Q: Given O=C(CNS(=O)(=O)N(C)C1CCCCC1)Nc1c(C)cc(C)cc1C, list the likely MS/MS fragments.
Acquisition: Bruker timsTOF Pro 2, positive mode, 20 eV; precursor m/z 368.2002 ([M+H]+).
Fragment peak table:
- Moderate [5-30%]: 141.0334	286.1220	368.1997
- Major [>30%]: 114.1281	193.1341	255.0803
Collision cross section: 190.4
